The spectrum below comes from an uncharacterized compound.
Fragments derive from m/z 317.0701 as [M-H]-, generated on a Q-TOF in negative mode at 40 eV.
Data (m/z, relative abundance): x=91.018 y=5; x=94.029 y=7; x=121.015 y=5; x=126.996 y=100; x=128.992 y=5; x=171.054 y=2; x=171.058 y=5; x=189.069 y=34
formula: C16H15ClN2O3
smiles: c1cncc(O)c1C(=O)N1CCC(Oc2cccc(Cl)c2)C1
